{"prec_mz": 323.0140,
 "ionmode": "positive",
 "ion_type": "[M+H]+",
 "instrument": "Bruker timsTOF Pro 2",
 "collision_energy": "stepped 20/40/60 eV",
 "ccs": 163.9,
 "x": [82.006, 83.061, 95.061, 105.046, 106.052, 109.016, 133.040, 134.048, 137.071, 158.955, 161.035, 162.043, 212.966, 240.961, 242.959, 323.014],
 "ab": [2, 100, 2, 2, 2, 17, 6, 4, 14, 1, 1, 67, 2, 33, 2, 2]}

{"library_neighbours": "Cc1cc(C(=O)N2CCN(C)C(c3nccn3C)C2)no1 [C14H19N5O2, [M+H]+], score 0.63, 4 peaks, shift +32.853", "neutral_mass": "322.0065", "formula": "C12H11BrN4O2", "smiles": "Cc1cnn(CCc2nc(-c3ccc(Br)o3)no2)c1", "name": "3-(5-bromofuran-2-yl)-5-[2-(4-methyl-1H-pyrazol-1-yl)ethyl]-1,2,4-oxadiazole"}
